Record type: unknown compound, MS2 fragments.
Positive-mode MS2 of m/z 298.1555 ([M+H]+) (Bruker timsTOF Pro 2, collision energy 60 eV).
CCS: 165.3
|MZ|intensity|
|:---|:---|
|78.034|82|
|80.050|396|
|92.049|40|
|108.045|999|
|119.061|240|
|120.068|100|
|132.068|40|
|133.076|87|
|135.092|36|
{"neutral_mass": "297.1477", "formula": "C17H19N3O2", "rdbe": "10", "groups": "amide, lactam, benzene ring", "smiles": "Cc1cc[nH]c1C(=O)N1CC(C)C(=O)N(C)c2ccccc21"}
